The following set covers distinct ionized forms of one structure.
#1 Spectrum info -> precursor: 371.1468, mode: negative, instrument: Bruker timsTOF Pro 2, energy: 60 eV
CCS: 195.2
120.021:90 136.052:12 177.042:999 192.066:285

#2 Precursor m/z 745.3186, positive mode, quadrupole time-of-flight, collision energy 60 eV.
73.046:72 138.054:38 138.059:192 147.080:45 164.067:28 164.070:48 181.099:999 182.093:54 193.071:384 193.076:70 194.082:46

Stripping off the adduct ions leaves 372.1541 from 371.1468 as [M-H]-, 372.1557 from 745.3186 as [2M+H]+.
FORMULA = C17H20N6O4
FRAGMENTS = from the [2M+H]+ precursor, 181.099 C9H13N2O2+; 164.070 C9H10NO2+
SMILES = O=c1n(C)c(=O)c2[nH]c(CN3CCN(C(=O)c4ccco4)CC3)nc2n1C
NAME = 8-{[4-(furan-2-carbonyl)piperazin-1-yl]methyl}-1,3-dimethyl-2,3,6,7-tetrahydro-1H-purine-2,6-dione
